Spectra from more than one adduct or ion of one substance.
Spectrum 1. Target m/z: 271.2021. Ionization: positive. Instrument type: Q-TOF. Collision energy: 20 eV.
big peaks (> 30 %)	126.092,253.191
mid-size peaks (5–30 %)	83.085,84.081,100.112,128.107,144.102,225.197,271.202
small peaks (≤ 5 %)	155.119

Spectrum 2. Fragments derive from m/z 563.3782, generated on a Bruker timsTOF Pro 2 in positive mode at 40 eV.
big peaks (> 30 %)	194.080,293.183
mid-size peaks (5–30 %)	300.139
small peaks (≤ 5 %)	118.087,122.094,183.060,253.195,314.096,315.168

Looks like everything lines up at 270.1948 from 271.2021 as [M+H]+; 270.1945 from 563.3782 as [2M+Na]+ neutral.
Formula: C14H26N2O3
Fragments: from the [2M+Na]+ precursor, 293.183 C14H26N2NaO3+, 194.080 C8H13NNaO3+, 118.087 C5H12NO2+
Smiles: CCC(CC)(CNC(=O)N1CCCC1(C)C)C(=O)O
